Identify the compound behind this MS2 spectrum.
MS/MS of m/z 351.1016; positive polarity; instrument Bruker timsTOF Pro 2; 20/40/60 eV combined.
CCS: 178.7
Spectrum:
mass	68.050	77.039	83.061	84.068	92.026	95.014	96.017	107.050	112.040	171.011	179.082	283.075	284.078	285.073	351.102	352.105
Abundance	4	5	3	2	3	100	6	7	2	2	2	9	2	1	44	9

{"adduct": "[M+H]+", "neutral_mass": "350.0936", "precursor_ion": "C16H19N2O5S+", "fragments": "283.075 C12H15N2O4S+, 107.050 C7H7O+, 95.014 C5H3O2+, 77.039 C6H5+, 68.050 C4H6N+", "diagnostic_ions": "77.039 = phenyl", "formula": "C16H18N2O5S", "rdbe": "9", "groups": "amide; methoxy; sulfonamide; benzene ring; piperazine; furan", "smiles": "COc1cccc(S(=O)(=O)N2CCN(C(=O)c3ccco3)CC2)c1"}
